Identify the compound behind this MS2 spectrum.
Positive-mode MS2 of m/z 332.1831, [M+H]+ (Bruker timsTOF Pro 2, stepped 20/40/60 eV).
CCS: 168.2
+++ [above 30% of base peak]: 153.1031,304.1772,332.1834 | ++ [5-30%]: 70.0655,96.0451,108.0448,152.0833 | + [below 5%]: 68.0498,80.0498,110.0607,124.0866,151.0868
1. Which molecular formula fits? C15H21N7O2
2. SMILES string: CN(C)Cc1cc(OC2CCN(C(=O)Cn3cnnn3)C2)ccn1
